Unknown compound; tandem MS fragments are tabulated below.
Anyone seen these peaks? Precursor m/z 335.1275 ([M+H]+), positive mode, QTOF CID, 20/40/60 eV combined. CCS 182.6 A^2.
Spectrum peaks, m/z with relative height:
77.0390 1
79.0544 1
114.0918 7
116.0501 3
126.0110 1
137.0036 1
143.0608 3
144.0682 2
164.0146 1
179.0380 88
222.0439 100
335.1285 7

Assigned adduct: [M+H]+. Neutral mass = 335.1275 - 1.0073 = 334.1202 Da.
Against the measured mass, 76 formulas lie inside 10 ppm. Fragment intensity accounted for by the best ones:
C16H19ClN4O2 +1.7 ppm, 99%
C15H19N4O3P +2.2 ppm, 99%
C14H18N6O2S -2.9 ppm, 99%
C14H15FN6O3 +3.8 ppm, 100%
C12H17F3N6S +4.4 ppm, 100%
The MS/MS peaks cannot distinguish C16H19ClN4O2 from C14H15FN6O3. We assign C16H19ClN4O2 (+1.7 ppm error, RDBE 9).
Can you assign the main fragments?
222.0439 C10H9ClN3O+, loss of C6H11NO
179.0380 C9H8ClN2+, loss of C7H12N2O2
114.0918 C6H12NO+, loss of C10H8ClN3O
Give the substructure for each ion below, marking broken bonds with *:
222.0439 *C(=O)NCc1nc2cccc(Cl)c2n1C
179.0380 *Cc1nc2cccc(Cl)c2n1C
114.0918 *N1CC2C(CO)C2C1
The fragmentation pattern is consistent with Cn1c(CNC(=O)N2CC3C(CO)C3C2)nc2cccc(Cl)c21, formula C16H19ClN4O2.
